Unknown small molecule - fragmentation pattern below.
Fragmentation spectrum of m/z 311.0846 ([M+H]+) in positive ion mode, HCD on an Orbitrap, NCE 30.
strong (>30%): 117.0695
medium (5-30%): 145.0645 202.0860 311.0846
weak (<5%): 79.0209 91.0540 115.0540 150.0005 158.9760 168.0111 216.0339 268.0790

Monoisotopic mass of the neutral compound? 310.0776. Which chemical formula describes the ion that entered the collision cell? C17H15N2O2S+. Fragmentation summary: 145.0645 C10H9O+, 117.0695 C9H9+. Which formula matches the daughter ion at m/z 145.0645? C10H9O+. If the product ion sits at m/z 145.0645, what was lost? C7H6N2OS. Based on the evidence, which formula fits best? C17H14N2O2S. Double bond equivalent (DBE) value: 12. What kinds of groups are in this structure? amide; benzene ring; thiophene. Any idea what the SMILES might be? O=C(Nc1cc(-c2ccsc2)no1)C1(c2ccccc2)CC1. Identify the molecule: 1-PHENYL-N-[3-(THIOPHEN-3-YL)-1,2-OXAZOL-5-YL]CYCLOPROPANE-1-CARBOXAMIDE.
